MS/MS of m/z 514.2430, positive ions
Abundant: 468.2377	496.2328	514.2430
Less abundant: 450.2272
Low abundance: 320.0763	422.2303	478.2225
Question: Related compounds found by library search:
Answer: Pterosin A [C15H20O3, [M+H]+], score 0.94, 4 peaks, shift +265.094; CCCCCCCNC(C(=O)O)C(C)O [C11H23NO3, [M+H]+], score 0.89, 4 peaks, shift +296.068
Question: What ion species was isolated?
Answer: [M+H]+
Question: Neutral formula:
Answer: C28H35NO8
Question: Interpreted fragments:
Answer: 496.2328 C28H34NO7+, 478.2225 C28H32NO6+, 468.2377 C27H34NO6+, 450.2272 C27H32NO5+, 320.0763 C15H14NO7+
Question: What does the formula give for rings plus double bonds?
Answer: 12
Question: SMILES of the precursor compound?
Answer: C1(C)(O)CCC2C3c4c(cc5c(c4OC31)CN(C(CCC(=O)O)C(=O)O)C5=O)OC2(C)CCC=C(C)C
Question: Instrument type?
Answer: Orbitrap ID-X
Question: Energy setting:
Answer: NCE 20
